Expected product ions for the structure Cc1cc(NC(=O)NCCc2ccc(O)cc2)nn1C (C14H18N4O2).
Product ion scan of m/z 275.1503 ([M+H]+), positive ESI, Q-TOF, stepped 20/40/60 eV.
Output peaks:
strong (>30%): 121.0653 [C8H9O+] 138.0668 [C6H8N3O+] 275.1506 [C14H19N4O2+]
medium (5-30%): 77.0390 [C6H5+] 91.0546 [C7H7+] 103.0547 [C8H7+] 112.0873 [C5H10N3+] 155.0933 [C6H11N4O+]
Ion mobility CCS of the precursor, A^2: 162.2
